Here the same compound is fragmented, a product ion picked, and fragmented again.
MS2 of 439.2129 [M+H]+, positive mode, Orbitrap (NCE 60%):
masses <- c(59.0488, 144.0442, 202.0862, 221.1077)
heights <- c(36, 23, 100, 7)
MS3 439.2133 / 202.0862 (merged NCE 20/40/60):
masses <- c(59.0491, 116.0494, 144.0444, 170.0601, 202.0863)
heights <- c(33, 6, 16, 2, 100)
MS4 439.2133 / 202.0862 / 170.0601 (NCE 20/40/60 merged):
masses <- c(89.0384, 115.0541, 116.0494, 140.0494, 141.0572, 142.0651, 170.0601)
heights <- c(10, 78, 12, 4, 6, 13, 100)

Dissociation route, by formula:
C27H27N4O2+, minus C15H15N3 gives C12H12NO2+, minus CH4O gives C11H8NO+
1. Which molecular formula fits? C27H26N4O2
2. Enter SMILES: COCCn1cc(C(=O)NC(Cc2ccccc2)c2nc3ccccc3[nH]2)c2ccccc21
